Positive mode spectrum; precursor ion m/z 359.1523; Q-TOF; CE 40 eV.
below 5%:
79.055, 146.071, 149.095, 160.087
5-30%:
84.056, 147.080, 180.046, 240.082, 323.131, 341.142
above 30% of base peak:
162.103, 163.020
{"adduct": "[M+H]+", "formula": "C18H19FN4O3", "smiles": "Cn1cnnc1C1CC(O)C(CNC(=O)c2cc3cccc(F)c3o2)C1"}
